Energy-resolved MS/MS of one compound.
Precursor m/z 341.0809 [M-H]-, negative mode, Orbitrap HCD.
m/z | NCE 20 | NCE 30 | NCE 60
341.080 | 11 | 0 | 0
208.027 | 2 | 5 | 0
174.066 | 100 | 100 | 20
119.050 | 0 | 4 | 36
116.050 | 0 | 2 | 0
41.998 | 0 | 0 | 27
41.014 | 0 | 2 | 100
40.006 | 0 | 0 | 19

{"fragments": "119.050 C8H7O-, 41.998 CNO-, 41.014 CHN2-, 40.006 CN2-", "formula": "C17H15ClN4O2", "smiles": "O=C(NCc1ccc(Cl)cc1)Nc1nnc(Cc2ccccc2)o1"}
